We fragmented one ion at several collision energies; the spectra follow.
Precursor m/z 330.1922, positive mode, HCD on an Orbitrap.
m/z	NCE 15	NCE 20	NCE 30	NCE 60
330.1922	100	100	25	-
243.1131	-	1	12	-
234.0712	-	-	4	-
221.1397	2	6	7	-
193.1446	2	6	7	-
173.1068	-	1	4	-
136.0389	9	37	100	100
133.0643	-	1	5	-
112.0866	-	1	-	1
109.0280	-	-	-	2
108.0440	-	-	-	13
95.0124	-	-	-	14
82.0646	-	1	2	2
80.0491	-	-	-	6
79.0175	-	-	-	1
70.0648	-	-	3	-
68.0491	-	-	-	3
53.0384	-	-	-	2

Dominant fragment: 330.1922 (C17H24N5O2+) at low energy, 136.0389 (C7H6NO2+) at high energy.
1. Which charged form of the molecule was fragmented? [M+H]+
2. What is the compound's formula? C17H23N5O2
3. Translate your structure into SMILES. C1CC(c2nncn2CCC)CCN1C(=O)c1ccc(OC)nc1
4. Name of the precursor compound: 2-METHOXY-5-[4-(4-PROPYL-4H-1,2,4-TRIAZOL-3-YL)PIPERIDINE-1-CARBONYL]PYRIDINE
